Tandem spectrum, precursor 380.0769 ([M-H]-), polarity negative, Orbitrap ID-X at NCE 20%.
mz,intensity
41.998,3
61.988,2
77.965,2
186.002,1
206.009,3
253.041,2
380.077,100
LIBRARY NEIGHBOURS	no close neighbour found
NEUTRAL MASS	381.0846
FORMULA	C18H17F2NO4S
GROUPS	amide; sulfonamide; benzene ring; aryl fluoride
SMILES	O=C(CC1OCCc2ccccc21)NS(=O)(=O)Cc1cccc(F)c1F
